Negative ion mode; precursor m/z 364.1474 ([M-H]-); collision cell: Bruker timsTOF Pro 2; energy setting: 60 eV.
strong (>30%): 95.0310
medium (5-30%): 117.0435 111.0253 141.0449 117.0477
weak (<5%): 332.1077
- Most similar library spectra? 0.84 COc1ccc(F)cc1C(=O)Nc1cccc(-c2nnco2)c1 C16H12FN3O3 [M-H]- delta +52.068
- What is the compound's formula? C21H20FN3O2
- Which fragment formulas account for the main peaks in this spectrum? 111.0253 C6H4FO-; 95.0310 C6H4F-
- Annotation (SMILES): COc1ccc(F)cc1C(=O)Nc1c(C)c(C2CC2)nn1-c1ccccc1
- Any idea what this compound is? N-(3-cyclopropyl-4-methyl-1-phenyl-1H-pyrazol-5-yl)-5-fluoro-2-methoxybenzamide
